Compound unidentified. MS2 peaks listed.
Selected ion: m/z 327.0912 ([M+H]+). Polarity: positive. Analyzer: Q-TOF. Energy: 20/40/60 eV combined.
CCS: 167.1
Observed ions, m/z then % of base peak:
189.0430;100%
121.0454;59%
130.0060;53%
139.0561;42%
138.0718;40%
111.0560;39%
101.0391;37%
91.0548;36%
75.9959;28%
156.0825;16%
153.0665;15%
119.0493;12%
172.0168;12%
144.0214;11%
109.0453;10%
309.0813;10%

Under [M+H]+, neutral M equals 327.0912 - 1.0073 = 326.0839 Da.
10 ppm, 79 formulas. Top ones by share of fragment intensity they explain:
C15H16ClFN2O3 +1.8 ppm, 100%
C14H16FN2O4P +2.3 ppm, 100%
C13H15FN4O3S -3.0 ppm, 98%
C13H12F2N4O4 +3.9 ppm, 100%
The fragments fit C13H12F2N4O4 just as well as C15H16ClFN2O3, but the true formula is C15H16ClFN2O3 (+1.8 ppm, RDBE 8).
Can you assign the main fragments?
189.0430 C7H10ClN2O2+, loss of C8H7FO
156.0825 C8H11FNO+, loss of C7H6ClNO2
139.0561 C8H8FO+, loss of C7H9ClN2O2
138.0718 C8H9FN+, loss of C7H8ClNO3
121.0454 C8H6F+, loss of C7H11ClN2O3
119.0493 C8H7O+, loss of C7H10ClFN2O2
101.0391 C8H5+, loss of C7H12ClFN2O3
91.0548 C7H7+, loss of C8H10ClFN2O3; benzyl/tropylium
75.9959 C2H3ClN+, loss of C13H14FNO3
Fragment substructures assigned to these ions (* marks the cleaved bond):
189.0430 *NC(=O)CCc1c(C)noc1Cl
156.0825 *NC(CO)c1cccc(F)c1
139.0561 *C(CO)c1cccc(F)c1
138.0718 *CC(N*)c1cccc(F)c1
Match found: C15H16ClFN2O3 / Cc1noc(Cl)c1CCC(=O)NC(CO)c1cccc(F)c1
